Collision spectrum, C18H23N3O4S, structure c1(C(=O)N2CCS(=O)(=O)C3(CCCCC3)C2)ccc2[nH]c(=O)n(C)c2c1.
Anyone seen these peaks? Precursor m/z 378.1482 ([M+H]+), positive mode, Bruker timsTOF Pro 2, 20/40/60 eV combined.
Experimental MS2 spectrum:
92.0501: 4
119.0610: 12
147.0558: 37
175.0508: 100
Ion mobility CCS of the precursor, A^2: 191.0
